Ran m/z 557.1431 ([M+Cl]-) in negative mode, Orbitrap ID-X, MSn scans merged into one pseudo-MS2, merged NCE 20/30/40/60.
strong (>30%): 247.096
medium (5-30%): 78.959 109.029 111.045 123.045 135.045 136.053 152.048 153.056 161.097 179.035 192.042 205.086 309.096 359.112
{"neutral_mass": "522.1737", "candidate_formulas": "C25H30O12 (-0.1 ppm), C28H33Cl2FO4 (-0.6 ppm), C20H39ClO9S2 (+2.5 ppm), C28H28FN2O5P (+3.3 ppm), C23H35FO8S2 (-3.9 ppm); 246 CHNOPSFCl formulas within 5 ppm", "formula": "C25H30O12", "fragments": "309.096 C15H17O7-, 179.035 C9H7O4-, 136.053 C8H8O2-", "class": "Phenylpropanoids and polyketides / Tannins", "smiles": "COC(=O)c1c(C)cc(OC(=O)c2c(C)cc(OC)cc2OC)cc1OC1OC(CO)C(O)C(O)C1O"}
